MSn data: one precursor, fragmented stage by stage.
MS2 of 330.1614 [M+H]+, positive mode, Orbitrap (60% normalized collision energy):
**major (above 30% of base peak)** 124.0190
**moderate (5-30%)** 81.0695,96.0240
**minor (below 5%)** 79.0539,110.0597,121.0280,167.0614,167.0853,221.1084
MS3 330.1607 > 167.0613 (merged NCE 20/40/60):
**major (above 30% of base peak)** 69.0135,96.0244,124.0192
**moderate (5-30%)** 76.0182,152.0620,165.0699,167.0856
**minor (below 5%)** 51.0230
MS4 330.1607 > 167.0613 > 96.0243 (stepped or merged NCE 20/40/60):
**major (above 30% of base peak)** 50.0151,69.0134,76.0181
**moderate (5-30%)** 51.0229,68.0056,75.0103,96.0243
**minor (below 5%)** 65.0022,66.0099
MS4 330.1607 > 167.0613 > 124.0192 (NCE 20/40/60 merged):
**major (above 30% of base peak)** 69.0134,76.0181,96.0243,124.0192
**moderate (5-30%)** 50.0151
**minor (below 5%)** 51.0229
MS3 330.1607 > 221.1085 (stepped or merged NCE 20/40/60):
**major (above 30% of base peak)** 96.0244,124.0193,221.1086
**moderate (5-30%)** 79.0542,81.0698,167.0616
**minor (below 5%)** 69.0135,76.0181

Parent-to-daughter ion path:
C18H21FN3O2+ -(C10H13NO)-> C8H8FN2O+ -(C3H5NO)-> C5H3FN+
C18H21FN3O2+ -(C10H13NO)-> C8H8FN2O+ -(C2H5N)-> C6H3FNO+
C18H21FN3O2+ -(C6H7NO)-> C12H14FN2O+
Formula: C18H20FN3O2
Smiles: Cc1cccc(OCC2CCCN(C(=O)c3ccncc3F)C2)n1
